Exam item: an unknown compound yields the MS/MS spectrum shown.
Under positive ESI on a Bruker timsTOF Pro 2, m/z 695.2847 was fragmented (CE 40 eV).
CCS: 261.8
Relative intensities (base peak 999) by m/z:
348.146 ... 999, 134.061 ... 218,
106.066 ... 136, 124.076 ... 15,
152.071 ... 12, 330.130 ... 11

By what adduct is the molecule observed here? [2M+H]+
What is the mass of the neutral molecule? 347.1382
Give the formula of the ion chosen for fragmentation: C38H35N10O4+
Annotated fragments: 348.146 C19H18N5O2+; 106.066 C7H8N+
Write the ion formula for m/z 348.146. C19H18N5O2+
Identify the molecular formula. C19H17N5O2
Compute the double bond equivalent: 14
Q: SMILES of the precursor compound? c1cc(C)c(C)nc1-c1nc(-c2cccc(-n3c(C)c[nH]c3=O)c2)no1
Which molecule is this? 1-{3-[5-(5,6-dimethylpyridin-2-yl)-1,2,4-oxadiazol-3-yl]phenyl}-5-methyl-2,3-dihydro-1H-imidazol-2-one
